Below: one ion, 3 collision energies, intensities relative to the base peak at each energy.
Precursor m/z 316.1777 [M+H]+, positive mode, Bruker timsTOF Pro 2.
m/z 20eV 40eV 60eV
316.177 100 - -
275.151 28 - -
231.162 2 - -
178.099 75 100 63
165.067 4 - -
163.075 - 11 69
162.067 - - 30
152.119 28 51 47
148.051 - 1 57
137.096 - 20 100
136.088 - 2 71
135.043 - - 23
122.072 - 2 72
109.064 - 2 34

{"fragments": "178.099 C9H12N3O+; 162.067 C8H8N3O+; 152.119 C8H14N3+; 148.051 C7H6N3O+; 136.088 C7H10N3+; 122.072 C6H8N3+", "formula": "C16H21N5O2", "smiles": "Cc1noc(C2CC2)c1NC(=O)Nc1ccc(C(C)(C)C)nn1"}
